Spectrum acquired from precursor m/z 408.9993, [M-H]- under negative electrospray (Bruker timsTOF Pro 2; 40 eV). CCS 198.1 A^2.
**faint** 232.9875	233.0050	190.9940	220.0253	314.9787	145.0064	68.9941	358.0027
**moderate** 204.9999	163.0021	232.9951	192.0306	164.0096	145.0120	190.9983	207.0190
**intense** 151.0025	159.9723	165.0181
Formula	C18H13Cl2FN2O2S
Groups	amide, benzene ring, thiophene, aryl fluoride, aryl chloride
Name	N-(2,6-dichlorophenyl)-2-[1-(4-fluoro-1-benzothiophen-2-yl)-N-methylformamido]acetamide
Smiles	CN(CC(=O)Nc1c(Cl)cccc1Cl)C(=O)c1cc2c(F)cccc2s1
